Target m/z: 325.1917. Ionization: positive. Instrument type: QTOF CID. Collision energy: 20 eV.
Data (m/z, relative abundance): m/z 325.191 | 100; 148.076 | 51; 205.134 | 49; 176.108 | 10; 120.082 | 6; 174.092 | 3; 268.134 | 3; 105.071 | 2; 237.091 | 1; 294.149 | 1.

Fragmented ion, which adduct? [M+H]+. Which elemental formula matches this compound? C20H24N2O2. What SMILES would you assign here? c1cc(CN2CC(C)OCC2c2ccccc2)ccc1C(=O)NC.
